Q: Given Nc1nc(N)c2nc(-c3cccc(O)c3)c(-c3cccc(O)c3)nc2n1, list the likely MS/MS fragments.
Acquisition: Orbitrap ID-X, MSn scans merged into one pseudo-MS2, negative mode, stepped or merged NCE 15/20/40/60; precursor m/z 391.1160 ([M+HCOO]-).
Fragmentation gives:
strong (>30%): 345.1086
medium (5-30%): 275.0927 303.0878
weak (<5%): 44.9977 235.0614 261.0768 276.0765 277.0830 285.0767 301.0719 343.0932
